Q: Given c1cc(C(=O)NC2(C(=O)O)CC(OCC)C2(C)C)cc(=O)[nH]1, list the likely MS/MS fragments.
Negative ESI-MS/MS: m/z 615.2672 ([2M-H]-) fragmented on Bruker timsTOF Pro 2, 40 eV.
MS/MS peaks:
148.0272; 2 | 163.0514; 5 [C8H7N2O2-] | 207.0411; 5 [C9H7N2O4-] | 217.0988; 9 [C12H13N2O2-] | 263.1407; 56 [C14H19N2O3-] | 307.1305; 100 [C15H19N2O5-]
CCS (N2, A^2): 245.8
